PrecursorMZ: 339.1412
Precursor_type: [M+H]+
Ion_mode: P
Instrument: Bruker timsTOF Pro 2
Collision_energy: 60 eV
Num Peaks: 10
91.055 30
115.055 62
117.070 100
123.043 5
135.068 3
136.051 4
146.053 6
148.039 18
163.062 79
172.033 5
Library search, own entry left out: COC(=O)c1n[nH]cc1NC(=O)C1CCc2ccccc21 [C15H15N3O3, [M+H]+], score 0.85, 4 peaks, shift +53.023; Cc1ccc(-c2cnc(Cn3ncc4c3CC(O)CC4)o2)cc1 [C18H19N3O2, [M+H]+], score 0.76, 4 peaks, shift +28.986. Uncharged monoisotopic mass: 338.1354. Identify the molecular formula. C16H17F3N4O. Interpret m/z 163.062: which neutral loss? C9H11F3. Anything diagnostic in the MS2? 91.055 = benzyl/tropylium. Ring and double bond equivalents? 9. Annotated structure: CN(C(=O)Nc1cn(C)nc1C(F)(F)F)C1CCc2ccccc21. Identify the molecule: 3-(2,3-dihydro-1H-inden-1-yl)-3-methyl-1-[1-methyl-3-(trifluoromethyl)-1H-pyrazol-4-yl]urea.
